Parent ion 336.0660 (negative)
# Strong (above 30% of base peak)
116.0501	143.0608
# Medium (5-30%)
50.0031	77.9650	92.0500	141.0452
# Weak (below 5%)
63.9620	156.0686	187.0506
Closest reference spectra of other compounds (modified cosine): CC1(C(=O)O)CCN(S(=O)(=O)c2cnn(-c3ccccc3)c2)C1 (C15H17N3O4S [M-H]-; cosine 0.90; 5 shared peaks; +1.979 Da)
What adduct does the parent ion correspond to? [M-H]-
Possible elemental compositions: C14H15N3O5S (+0.1 ppm), C13H17ClFNO6 (+1.3 ppm), C9H15F4N3O4S (+4.0 ppm), C15H16FN3OS2 (+4.1 ppm), C17H14F3NOS (-4.6 ppm); 49 CHNOPSFCl formulas within 5 ppm
Proposed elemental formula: C14H15N3O5S
2D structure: O=C(O)C1(NS(=O)(=O)c2cnn(-c3ccccc3)c2)CCOC1
MS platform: Orbitrap ID-X
Which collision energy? NCE 60%
